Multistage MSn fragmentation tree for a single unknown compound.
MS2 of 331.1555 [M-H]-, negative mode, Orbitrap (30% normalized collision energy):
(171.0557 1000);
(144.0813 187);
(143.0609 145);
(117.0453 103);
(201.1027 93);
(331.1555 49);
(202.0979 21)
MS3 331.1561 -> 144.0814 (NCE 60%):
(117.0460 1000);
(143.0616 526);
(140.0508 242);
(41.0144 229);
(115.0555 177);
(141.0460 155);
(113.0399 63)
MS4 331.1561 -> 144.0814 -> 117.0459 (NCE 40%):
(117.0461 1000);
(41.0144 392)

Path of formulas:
C20H19N4O- -(C10H9N3O)-> C10H10N-
Q: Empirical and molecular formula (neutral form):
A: C20H20N4O
Q: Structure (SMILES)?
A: CC(c1cccc(C#N)c1)N(C)C(=O)CCc1[nH]nc2ccccc12
